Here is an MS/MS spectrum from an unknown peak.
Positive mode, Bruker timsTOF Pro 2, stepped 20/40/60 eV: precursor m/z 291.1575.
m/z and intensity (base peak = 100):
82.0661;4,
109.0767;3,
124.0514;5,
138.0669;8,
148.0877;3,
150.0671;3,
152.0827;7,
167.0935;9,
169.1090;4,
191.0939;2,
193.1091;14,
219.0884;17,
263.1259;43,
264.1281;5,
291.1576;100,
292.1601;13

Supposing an [M+H]+ ion, M works out to 291.1575 - 1.0073 = 290.1502 Da.
Filtering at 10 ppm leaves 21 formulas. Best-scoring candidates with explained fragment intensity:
C13H18N6O2 +3.8 ppm, 84%
C13H26N2OS2 +5.4 ppm, 61%
C8H19ClN10 +6.7 ppm, 79%
Formula C13H18N6O2 matches the most product ion signal (+3.8 ppm, 8 rings plus double bonds).
Formulas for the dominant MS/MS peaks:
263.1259 C11H15N6O2+, loss of ethylene (C2H4)
169.1090 C7H13N4O+, loss of C6H6N2O
167.0935 C7H11N4O+, loss of C6H8N2O
152.0827 C7H10N3O+, loss of C6H9N3O
138.0669 C6H8N3O+, loss of C7H11N3O
124.0514 C5H6N3O+, loss of C8H13N3O
82.0661 C5H8N+, loss of C8H11N5O2
Annotation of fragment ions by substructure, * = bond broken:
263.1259 *Oc1cc(N2CCC(c3nc(=O)[nH][nH]3)CC2)ncn1
169.1090 *N1CCC(c2nc(=O)[nH][nH]2)CC1
167.0935 *N1CCC(c2nc(=O)[nH][nH]2)CC1
82.0661 *C1CCN(*)CC1
Compound: 5-[1-(6-ethoxypyrimidin-4-yl)piperidin-4-yl]-2,3-dihydro-1H-1,2,4-triazol-3-one. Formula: C13H18N6O2. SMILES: CCOc1cc(N2CCC(c3nc(=O)[nH][nH]3)CC2)ncn1.
